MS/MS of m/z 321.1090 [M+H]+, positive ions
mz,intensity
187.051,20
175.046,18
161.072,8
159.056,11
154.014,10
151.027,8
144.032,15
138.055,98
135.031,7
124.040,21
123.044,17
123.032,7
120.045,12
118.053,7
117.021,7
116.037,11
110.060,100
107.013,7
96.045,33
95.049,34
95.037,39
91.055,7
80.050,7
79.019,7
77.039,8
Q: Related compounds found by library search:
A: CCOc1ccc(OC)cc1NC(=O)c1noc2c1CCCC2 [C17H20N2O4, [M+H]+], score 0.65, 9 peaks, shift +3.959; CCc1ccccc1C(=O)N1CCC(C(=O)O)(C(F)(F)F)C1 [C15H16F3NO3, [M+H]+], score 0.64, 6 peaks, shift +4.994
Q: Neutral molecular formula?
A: C15H16N2O6
Q: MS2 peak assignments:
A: 187.051 C10H7N2O2+; 154.014 C6H4NO4+; 138.055 C7H8NO2+; 123.044 C7H7O2+; 120.045 C7H6NO+; 110.060 C6H8NO+; 95.049 C6H7O+; 77.039 C6H5+
Q: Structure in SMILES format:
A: o1nc(C(=O)Nc2cc(OC)ccc2OCC)cc1C(=O)OC
Q: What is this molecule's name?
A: methyl 3-[(2-ethoxy-5-methoxyphenyl)carbamoyl]-1,2-oxazole-5-carboxylate
Q: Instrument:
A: Bruker timsTOF Pro 2
Q: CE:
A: 60 eV
